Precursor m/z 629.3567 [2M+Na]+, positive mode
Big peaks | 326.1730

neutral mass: 303.1834
formula: C18H25NO3
precursor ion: C36H50N2NaO6+
fragments: 326.1730 C18H25NNaO3+
instrument: Bruker timsTOF Pro 2
collision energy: 40 eV
ccs: 251.2
